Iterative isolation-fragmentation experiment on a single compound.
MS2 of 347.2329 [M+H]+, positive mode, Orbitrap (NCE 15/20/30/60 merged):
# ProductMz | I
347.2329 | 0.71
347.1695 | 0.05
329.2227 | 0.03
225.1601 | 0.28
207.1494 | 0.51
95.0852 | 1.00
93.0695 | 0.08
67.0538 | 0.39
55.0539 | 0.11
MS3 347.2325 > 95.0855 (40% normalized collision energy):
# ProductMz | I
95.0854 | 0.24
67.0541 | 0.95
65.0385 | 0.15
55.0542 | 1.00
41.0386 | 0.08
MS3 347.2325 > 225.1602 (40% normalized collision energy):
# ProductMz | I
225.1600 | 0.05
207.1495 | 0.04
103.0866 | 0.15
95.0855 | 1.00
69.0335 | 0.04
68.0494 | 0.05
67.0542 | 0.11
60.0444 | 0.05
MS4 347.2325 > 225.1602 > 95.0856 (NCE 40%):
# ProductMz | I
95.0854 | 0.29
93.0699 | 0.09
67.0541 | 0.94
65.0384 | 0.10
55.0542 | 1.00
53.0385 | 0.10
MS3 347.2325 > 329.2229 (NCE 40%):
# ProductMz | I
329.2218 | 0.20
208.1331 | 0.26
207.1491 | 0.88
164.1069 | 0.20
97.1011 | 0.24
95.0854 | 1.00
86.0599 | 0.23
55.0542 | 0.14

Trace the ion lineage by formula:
C20H31N2O3+ -(C13H20N2O3)-> C7H11+
C20H31N2O3+ -(C8H10O)-> C12H21N2O2+ -(C5H10N2O2)-> C7H11+
C20H31N2O3+ -(H2O)-> C20H29N2O2+
1. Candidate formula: C20H30N2O3
2. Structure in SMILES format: O=C(NC1COCC1NC(=O)C1CCC=CCC1)C1CCC=CCC1
